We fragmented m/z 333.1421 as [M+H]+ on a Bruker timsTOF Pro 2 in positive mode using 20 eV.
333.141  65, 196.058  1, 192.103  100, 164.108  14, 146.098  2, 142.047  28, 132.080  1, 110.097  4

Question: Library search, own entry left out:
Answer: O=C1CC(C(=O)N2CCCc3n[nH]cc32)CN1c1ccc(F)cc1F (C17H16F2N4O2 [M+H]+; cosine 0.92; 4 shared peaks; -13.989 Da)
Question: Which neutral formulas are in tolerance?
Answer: C12H26ClFN2O3S (+3.5 ppm), C18H18F2N2O2 (+3.6 ppm), C10H22F2N4O4S (+5.5 ppm), C21H17FN2O (+7.0 ppm); 60 CHNOPSFCl formulas within 10 ppm
Question: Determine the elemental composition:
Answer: C18H18F2N2O2
Question: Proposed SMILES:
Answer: C#CC1CCCN(C(=O)C2CC(=O)N(c3ccc(F)c(F)c3)C2)C1
Question: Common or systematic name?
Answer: 1-(3,4-difluorophenyl)-4-(3-ethynylpiperidine-1-carbonyl)pyrrolidin-2-one
